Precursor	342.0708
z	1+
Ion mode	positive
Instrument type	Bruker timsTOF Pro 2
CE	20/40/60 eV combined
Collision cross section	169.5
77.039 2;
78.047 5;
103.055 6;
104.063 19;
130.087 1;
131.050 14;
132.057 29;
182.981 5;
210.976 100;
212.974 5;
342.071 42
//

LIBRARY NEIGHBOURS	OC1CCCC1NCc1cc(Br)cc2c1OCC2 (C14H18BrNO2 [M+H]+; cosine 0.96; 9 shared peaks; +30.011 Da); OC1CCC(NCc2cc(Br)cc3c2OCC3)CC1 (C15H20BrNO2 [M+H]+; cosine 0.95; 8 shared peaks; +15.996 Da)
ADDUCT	[M+H]+
FORMULA	C15H20BrNO3
FRAGMENTS	210.976 C9H8BrO+, 132.057 C9H8O+, 131.050 C9H7O+, 104.063 C8H8+, 103.055 C8H7+
GROUPS	alcohol; methoxy; tertiary amine; benzene ring; pyrrolidine; aryl bromide
SMILES	COC1CC(CO)N(Cc2cc(Br)cc3c2OCC3)C1
